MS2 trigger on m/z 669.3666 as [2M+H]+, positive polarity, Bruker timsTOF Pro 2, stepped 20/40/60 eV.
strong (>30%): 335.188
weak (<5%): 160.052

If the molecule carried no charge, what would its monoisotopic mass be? 334.1794. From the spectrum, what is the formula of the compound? C20H22N4O. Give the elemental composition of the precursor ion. C40H45N8O2+. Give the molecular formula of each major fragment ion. 335.188 C20H23N4O+, 160.052 C8H6N3O+. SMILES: C(=O)(c1ccc2nnn(C)c2c1)N1CCCC(Cc2ccccc2)C1.
